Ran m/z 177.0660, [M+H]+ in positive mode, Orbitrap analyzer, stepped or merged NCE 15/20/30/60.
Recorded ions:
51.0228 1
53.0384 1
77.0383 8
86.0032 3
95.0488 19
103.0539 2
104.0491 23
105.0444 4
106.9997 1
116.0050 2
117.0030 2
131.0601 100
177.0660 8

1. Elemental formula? C9H8N2O2
2. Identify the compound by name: 2-(1H-indazol-3-yl)acetic acid
3. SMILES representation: O=C(O)Cc1[nH]nc2ccccc12
